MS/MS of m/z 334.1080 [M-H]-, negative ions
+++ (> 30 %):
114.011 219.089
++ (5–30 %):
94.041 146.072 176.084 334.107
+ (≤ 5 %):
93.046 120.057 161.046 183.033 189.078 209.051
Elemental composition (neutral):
C15H18ClN5O2
What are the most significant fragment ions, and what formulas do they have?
219.089 C10H11N4O2-; 114.011 C5H5ClN-; 94.041 C4H4N3-
Resolved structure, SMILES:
c1c(Cl)cn(C)c1C(=O)NC1CCOCC1Nc1ccncn1
Instrument:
Bruker timsTOF Pro 2
CE:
40 eV
Collision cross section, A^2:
179.9
